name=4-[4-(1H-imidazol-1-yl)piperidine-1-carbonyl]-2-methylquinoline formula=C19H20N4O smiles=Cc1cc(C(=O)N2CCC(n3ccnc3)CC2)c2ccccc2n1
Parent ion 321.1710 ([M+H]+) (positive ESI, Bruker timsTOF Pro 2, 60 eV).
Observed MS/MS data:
strong (>30%): 115.0550 142.0651 [C10H8N+] 144.0814 [C10H10N+]
medium (5-30%): 101.0384 116.0503 [C8H6N+] 128.0504 [C9H6N+] 140.0490 [C10H6N+] 170.0589 [C11H8NO+]
CCS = 175.6
